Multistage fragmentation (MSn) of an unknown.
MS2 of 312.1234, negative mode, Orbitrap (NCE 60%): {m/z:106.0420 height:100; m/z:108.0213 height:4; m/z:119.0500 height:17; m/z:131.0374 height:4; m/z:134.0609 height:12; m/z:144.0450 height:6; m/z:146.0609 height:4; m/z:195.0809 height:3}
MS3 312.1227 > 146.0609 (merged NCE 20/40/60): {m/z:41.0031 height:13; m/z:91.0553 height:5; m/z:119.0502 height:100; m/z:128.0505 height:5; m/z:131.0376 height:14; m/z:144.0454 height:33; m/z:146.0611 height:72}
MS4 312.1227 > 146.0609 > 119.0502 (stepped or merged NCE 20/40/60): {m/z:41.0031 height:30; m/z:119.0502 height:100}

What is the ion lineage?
C18H18NO4- -(C9H10O3)-> C9H8NO- -(CHN)-> C8H7O-
1. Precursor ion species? [M-H]-
2. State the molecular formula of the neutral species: C18H19NO4
3. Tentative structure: COc1ccccc1CC(C(=O)O)N(C)C(=O)c1ccccc1
